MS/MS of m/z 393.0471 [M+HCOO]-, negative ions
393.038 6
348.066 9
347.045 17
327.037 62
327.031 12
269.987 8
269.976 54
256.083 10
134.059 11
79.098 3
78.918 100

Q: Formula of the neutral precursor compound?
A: C13H18BrFN2O3
Q: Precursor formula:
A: C14H19BrFN2O5-
Q: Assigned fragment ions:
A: 269.976 C10H9BrNO3-, 78.918 Br-
Q: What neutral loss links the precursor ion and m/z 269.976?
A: C4H10FNO2
Q: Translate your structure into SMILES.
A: COc1cc(CNC(=O)NCCCF)cc(Br)c1OC
Q: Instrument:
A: Bruker timsTOF Pro 2
Q: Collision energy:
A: 20/40/60 eV combined
Q: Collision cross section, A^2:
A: 182.0
